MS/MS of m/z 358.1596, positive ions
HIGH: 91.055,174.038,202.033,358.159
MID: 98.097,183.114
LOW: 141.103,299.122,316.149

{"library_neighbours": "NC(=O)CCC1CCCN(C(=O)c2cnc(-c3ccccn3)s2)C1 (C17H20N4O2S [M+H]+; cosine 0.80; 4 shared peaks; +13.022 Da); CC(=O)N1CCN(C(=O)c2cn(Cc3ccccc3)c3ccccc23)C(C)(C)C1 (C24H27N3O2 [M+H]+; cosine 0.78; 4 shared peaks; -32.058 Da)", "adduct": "[M+H]+", "candidate_formulas": "C13H29Cl2N5S (+0.7 ppm), C10H24ClN7O5 (-1.2 ppm), C19H23N3O2S (+3.4 ppm), C15H29ClFNO3S (-4.9 ppm), C14H23F4N3OS (+7.1 ppm); 63 CHNOPSFCl formulas within 10 ppm", "formula": "C19H23N3O2S", "precursor_ion": "C19H24N3O2S+", "diagnostic_ions": "91.055 = benzyl/tropylium", "smiles": "CC(=O)NCC1CCN(C(=O)c2cnc(Cc3ccccc3)s2)CC1", "instrument": "Bruker timsTOF Pro 2", "collision_energy": "20/40/60 eV combined", "ccs": "187.5"}
